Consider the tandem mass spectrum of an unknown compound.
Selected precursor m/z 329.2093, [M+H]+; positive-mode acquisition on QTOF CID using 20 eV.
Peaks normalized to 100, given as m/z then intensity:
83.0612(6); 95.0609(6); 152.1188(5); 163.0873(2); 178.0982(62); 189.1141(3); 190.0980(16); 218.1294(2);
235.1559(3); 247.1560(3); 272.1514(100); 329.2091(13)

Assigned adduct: [M+H]+. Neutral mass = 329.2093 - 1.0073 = 328.2020 Da.
Exam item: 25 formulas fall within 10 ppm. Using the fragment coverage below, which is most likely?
C9H26ClFN10 +1.8 ppm, 89%
C17H24N6O +2.6 ppm, 97%
C17H32N2S2 +4.1 ppm, 54%
Fragment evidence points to C17H24N6O; deviation +2.6 ppm, 9 rings plus double bonds.
Fragment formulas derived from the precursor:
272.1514 C14H18N5O+, loss of C3H7N
247.1560 C13H19N4O+, loss of C4H6N2
190.0980 C10H12N3O+, loss of C7H13N3
189.1141 C10H13N4+, loss of C7H12N2O
178.0982 C9H12N3O+, loss of C8H13N3
152.1188 C8H14N3+, loss of C9H11N3O
95.0609 C5H7N2+, loss of C12H18N4O
83.0612 C4H7N2+, loss of C13H18N4O
Final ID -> Cc1c[nH]nc1CNC1CCC(=O)N(C2CC2)C1c1nccn1C | C17H24N6O
